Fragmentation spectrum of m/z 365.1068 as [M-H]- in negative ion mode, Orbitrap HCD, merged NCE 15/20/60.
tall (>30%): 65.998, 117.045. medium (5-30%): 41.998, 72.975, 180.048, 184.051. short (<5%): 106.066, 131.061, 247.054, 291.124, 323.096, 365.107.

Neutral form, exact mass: 366.1150. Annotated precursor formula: C19H17N4O2S-. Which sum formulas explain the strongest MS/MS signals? 184.051 C10H6N3O-; 180.048 C9H10NOS-; 106.066 C7H8N-; 72.975 C2HOS-; 41.998 CNO-. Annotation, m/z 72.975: C2HOS-. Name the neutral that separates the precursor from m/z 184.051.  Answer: C9H11NOS. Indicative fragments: 41.998 = cyanate. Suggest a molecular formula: C19H18N4O2S. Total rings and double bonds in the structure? 13. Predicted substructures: amide; aniline nitrogen; thioether; benzene ring; pyrimidine. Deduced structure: Cc1ccc(NC(=O)CSc2nc(=O)cc(N)n2-c2ccccc2)cc1. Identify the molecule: 2-[(6-amino-4-oxo-1-phenyl-1,4-dihydro-2-pyrimidinyl)thio]-N-(4-methylphenyl)acetamide.
